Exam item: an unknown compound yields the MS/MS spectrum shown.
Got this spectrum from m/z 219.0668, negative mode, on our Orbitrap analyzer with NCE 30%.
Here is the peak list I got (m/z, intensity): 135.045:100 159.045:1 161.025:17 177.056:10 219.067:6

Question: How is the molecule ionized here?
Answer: [M-H]-
Question: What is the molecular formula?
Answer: C12H12O4
Question: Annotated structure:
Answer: CC(=O)C=C(O)C=Cc1ccc(O)c(O)c1
Question: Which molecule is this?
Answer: hispolon
